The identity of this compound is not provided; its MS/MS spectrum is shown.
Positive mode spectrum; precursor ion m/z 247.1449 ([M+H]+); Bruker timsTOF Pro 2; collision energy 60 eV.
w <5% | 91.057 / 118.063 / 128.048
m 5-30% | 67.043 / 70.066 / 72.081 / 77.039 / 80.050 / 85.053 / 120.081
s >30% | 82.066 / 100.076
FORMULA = C14H18N2O2
SMILES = c1cccc2c1CCN2C(=O)C1NCCOC1C
